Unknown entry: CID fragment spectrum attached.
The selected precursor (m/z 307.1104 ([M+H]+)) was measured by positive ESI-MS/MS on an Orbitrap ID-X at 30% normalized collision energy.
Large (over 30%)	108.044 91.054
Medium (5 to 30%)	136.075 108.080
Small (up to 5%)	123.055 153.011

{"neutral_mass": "306.1038", "precursor_ion": "C15H19N2O3S+", "fragments": "136.075 C8H10NO+; 108.080 C7H10N+; 108.044 C6H6NO+; 91.054 C7H7+", "formula": "C15H18N2O3S", "rdbe": "8", "groups": "sulfonamide, benzene ring, pyridine", "smiles": "O=S(=O)(Cc1ccccc1)NCc1cccnc1OCC", "name": "N-[(2-ETHOXYPYRIDIN-3-YL)METHYL]-1-PHENYLMETHANESULFONAMIDE"}
